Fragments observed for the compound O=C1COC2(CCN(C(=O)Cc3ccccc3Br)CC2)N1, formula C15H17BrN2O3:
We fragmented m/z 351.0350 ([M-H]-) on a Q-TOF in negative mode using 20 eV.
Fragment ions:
strong, >30%	351.0351 [C15H16BrN2O3-]
medium, 5-30%	155.0823 [C7H11N2O2-], 138.0561 [C7H8NO2-], 126.0562 [C6H8NO2-], 108.0453 [C6H6NO-], 211.9723 [C8H7BrNO-]
weak, <5%	321.0246 [C14H14BrN2O2-], 96.0455 [C5H6NO-]
Ion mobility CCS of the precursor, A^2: 180.4
